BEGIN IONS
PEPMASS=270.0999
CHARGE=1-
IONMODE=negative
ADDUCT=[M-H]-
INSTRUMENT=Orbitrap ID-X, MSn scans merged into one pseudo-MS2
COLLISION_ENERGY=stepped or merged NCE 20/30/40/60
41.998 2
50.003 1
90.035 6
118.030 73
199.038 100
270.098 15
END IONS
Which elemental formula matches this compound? C13H13N5O2. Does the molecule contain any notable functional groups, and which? benzene ring; pyrimidine. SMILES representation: CCCOc1ccccc1-c1nc2[nH][nH]nc-2c(=O)n1. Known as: Zaprinast.
